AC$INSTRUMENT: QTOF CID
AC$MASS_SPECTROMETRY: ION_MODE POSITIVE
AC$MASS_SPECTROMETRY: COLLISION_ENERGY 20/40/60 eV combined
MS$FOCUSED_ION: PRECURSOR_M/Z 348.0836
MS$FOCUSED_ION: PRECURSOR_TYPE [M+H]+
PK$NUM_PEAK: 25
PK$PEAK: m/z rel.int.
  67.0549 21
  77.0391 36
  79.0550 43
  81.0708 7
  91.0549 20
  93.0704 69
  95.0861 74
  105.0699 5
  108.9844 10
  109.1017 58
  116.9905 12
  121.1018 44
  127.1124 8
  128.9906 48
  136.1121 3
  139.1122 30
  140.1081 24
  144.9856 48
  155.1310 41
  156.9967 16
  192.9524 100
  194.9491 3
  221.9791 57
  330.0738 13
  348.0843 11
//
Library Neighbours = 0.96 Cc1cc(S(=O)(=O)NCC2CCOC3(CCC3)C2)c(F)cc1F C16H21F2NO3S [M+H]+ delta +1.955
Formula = C15H19ClFNO3S
Precursor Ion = C15H20ClFNO3S+
Fragments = 192.9524 C6H3ClFO2S+, 95.0861 C7H11+, 93.0704 C7H9+
Smiles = O=S(=O)(NCC1CCOC2(CCC2)C1)c1ccc(Cl)cc1F
